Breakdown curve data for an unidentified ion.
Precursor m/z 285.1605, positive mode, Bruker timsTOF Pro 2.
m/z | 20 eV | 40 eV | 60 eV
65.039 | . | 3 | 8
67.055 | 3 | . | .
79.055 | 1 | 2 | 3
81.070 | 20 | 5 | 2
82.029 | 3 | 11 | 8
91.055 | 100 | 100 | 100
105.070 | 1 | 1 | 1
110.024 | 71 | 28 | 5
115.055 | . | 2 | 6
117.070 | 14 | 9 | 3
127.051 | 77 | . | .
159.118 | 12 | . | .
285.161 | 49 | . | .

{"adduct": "[M+H]+", "fragments": "159.118 C12H15+, 127.051 C5H7N2O2+, 117.070 C9H9+, 110.024 C5H4NO2+, 91.055 C7H7+, 82.029 C4H4NO+, 81.070 C6H9+", "formula": "C17H20N2O2", "smiles": "O=C(Cc1ccon1)NCC1(Cc2ccccc2)CCC1"}
